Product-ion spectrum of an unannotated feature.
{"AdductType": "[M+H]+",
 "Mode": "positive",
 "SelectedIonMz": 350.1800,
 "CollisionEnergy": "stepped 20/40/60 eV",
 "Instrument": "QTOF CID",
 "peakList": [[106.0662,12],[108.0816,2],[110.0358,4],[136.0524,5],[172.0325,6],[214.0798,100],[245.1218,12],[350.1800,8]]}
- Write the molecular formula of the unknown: C17H21F2N5O
- Can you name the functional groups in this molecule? amide; aniline nitrogen; pyridine; pyrazole
- Please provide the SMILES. c12c(C(=O)N(C)C(C)c3cccnc3)cnn1C(C(F)F)CC(C)N2
